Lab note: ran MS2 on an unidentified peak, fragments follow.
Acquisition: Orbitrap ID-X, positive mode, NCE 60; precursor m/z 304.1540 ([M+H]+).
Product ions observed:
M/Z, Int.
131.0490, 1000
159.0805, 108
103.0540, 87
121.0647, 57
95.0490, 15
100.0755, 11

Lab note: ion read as [M+H]+, so M = 304.1540 - 1.0073 = 303.1467 Da.
Even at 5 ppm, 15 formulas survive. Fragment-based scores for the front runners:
C17H21NO4 -1.1 ppm, 100%
C8H23FN5O4P -1.5 ppm, 88%
C11H22N5O3P +2.3 ppm, 13%
C10H18FN7O3 +4.0 ppm, 22%
On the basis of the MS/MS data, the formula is C17H21NO4 (-1.1 ppm; 8 rings and double bonds).
Peak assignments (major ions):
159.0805 C11H11O+, loss of C6H11NO3
131.0490 C9H7O+, loss of C8H15NO3
103.0540 C8H7+, loss of C9H15NO4
Substructure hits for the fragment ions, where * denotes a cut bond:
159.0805 *C(=O)c1ccc(C2CCC2)cc1
Confirmed: O=C(NC1(C(=O)O)CCOCC1)c1ccc(C2CCC2)cc1 (C17H21NO4).
